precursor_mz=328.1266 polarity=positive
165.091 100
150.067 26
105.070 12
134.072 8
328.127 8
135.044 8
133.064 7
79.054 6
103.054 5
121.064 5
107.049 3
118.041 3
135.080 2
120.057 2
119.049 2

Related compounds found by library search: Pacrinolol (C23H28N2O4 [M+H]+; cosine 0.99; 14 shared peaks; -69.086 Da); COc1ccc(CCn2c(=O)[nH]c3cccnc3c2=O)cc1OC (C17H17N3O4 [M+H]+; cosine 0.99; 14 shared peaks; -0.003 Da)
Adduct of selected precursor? [M+H]+
Candidate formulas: C15H16F3N3O2 (-0.4 ppm), C10H22N3O7P (-0.7 ppm), C10H14FN9O3 (-3.2 ppm); 28 CHNOPSFCl formulas within 5 ppm
Provide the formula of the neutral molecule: C15H16F3N3O2
Which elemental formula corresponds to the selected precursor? C15H17F3N3O2+
MS2 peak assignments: 165.091 C10H13O2+, 135.044 C8H7O2+, 133.064 C9H9O+, 105.070 C8H9+, 79.054 C6H7+
Top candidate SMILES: COc1ccc(CCNc2nccc(C(F)(F)F)n2)cc1OC
MS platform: Orbitrap ID-X
Collision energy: NCE 20/30/60 merged
